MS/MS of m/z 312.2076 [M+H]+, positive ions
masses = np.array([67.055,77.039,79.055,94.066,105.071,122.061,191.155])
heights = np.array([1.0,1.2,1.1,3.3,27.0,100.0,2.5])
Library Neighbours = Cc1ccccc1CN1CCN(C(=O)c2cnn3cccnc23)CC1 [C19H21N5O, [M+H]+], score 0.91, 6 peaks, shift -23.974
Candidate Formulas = C11H27ClFN7 (+0.9 ppm), C19H25N3O (+1.8 ppm), C16H26FN3O2 (-1.9 ppm), C16H29N3OS (-9.0 ppm); 16 CHNOPSFCl formulas within 10 ppm
Formula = C19H25N3O
Fragments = 122.061 C7H8NO+, 105.071 C8H9+, 94.066 C6H8N+
Smiles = Cc1ccc(CN2CCC(NC(=O)c3cc(C)[nH]c3C)C2)cc1
Instrument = Bruker timsTOF Pro 2
Collision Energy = 40 eV
Ccs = 180.2
